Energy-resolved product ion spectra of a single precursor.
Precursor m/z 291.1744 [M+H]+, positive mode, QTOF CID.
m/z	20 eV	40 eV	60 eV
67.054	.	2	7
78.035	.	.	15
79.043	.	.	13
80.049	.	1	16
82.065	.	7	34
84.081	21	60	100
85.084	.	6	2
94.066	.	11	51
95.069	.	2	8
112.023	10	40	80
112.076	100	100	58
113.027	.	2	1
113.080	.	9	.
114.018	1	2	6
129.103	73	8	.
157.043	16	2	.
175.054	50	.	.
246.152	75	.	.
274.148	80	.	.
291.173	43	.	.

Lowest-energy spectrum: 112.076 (C6H10NO+) on top. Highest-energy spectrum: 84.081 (C5H10N+) on top.
1. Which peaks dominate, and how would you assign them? 274.148 C13H24NO3S+, 246.152 C12H24NO2S+, 175.054 C6H11N2O2S+, 157.043 C6H9N2OS+, 129.103 C6H13N2O+, 112.076 C6H10NO+, 112.023 C5H6NS+, 94.066 C6H8N+
2. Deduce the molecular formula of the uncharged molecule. C13H26N2O3S
3. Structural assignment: O=S(=O)(CC(C)(C)C(C)C)N1CCC(C(N)=O)CC1
